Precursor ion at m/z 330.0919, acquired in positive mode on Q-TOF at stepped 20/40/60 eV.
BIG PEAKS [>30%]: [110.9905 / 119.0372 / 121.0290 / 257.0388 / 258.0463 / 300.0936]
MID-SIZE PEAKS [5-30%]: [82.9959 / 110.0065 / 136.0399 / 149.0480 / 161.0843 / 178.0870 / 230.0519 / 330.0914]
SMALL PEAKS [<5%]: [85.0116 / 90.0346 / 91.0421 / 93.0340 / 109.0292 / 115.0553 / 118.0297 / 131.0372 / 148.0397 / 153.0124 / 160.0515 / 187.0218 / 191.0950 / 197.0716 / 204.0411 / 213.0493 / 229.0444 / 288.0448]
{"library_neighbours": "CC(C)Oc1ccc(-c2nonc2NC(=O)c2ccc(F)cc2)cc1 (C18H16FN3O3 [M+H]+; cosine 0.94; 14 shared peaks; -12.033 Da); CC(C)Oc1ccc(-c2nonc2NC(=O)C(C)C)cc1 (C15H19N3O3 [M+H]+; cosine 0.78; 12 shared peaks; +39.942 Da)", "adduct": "[M+H]+", "formula": "C16H15N3O3S", "smiles": "CC(C)Oc1ccc(-c2nonc2NC(=O)c2cccs2)cc1"}
